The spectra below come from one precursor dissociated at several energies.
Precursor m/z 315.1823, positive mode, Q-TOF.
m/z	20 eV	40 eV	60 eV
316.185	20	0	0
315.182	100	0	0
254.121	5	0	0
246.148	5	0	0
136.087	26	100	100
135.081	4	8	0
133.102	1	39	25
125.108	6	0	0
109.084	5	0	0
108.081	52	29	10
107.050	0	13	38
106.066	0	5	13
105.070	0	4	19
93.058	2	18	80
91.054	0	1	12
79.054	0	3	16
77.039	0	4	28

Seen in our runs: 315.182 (C17H23N4O2+) tops the low-energy scan, 136.087 (C7H10N3+) tops the high-energy scan.
The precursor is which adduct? [M+H]+. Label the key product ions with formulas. 136.087 C7H10N3+; 108.081 C7H10N+; 107.050 C7H7O+; 106.066 C7H8N+; 105.070 C8H9+; 93.058 C6H7N+; 91.054 C7H7+; 79.054 C6H7+. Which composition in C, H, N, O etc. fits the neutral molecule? C17H22N4O2. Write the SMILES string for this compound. C(C)Oc1ccc(CC(=O)NC2CCc3nnn(C)c3C2)cc1. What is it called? 2-(4-ethoxyphenyl)-N-(1-methyl-4,5,6,7-tetrahydro-1H-1,2,3-benzotriazol-6-yl)acetamide.
